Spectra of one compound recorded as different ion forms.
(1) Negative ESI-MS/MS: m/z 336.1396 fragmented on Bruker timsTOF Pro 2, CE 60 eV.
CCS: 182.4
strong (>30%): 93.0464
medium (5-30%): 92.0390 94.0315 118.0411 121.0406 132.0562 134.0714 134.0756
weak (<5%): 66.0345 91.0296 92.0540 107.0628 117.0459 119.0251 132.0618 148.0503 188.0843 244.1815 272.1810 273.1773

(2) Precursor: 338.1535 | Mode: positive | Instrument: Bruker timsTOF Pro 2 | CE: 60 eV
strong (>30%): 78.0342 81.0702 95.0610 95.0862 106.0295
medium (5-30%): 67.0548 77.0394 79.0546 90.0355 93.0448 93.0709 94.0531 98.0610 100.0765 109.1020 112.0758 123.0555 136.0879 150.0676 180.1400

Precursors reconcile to 337.1469 from 336.1396 as [M-H]-, 337.1462 from 338.1535 as [M+H]+.
What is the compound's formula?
C16H23N3O3S
Major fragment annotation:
from the [M-H]- precursor, 121.0406 C6H5N2O-, 94.0315 C5H4NO-, 93.0464 C5H5N2-, 92.0390 C5H4N2-, 91.0296 C5H3N2-
Structure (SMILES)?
NS(=O)(=O)c1cc(C(=O)N2CCC(CC3CCCC3)C2)ccn1
